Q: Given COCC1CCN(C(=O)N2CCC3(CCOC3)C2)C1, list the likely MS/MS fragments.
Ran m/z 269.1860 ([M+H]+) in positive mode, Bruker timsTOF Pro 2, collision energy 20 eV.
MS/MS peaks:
m/z = 93.0702; 111.0808; 126.0554; 126.0919; 142.0868; 154.0868; 237.1601; 269.1866
Abundance = 3; 8; 3; 2; 29; 49; 4; 100
